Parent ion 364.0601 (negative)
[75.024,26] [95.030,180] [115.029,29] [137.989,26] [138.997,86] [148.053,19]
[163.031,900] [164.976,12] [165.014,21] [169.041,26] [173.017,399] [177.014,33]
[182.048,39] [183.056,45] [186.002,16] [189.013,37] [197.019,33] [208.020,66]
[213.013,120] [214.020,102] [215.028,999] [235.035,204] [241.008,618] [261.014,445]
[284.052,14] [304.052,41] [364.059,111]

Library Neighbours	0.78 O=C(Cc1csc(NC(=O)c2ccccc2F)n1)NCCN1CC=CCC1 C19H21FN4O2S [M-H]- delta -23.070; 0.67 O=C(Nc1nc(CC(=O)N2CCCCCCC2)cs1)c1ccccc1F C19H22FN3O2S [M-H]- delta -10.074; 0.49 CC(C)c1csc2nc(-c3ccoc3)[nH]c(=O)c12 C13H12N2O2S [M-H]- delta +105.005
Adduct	[M-H]-
Candidate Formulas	C16H16FN3O2S2 (+1.6 ppm), C16H11ClF3N5 (+5.1 ppm), C20H16NO2PS (+9.4 ppm); 133 CHNOPSFCl formulas within 10 ppm
Formula	C16H16FN3O2S2
Smiles	O=C(Nc1nc(CC(=O)N2CCSCC2)cs1)c1ccccc1F
Instrument	Bruker timsTOF Pro 2
Collision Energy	40 eV
Ccs	185.2
